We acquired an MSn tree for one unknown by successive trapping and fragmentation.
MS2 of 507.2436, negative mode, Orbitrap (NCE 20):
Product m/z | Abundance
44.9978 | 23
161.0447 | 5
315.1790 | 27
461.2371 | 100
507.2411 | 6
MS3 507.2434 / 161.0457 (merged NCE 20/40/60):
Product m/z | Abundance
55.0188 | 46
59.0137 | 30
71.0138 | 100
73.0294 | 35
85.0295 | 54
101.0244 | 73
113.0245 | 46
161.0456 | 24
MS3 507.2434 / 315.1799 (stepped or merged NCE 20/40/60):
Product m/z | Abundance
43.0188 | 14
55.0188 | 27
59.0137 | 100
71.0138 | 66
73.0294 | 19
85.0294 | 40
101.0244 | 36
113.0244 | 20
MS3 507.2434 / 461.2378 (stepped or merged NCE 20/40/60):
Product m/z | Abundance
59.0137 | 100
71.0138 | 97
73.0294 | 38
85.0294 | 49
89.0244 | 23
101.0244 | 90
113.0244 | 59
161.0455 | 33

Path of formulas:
C23H39O12-, minus C17H30O7 gives C6H9O5-
C23H39O12-, minus C7H12O6 gives C16H27O6-
C23H39O12-, minus CH2O2 gives C22H37O10-
Q: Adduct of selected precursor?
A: [M+HCOO]-
Q: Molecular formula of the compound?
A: C22H38O10
Q: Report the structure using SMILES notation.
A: C1(COC2OC(C)C(O)C(O)C2O)OC(OC(C)(C)C2CC=C(C)CC2)C(O)C(O)C1O
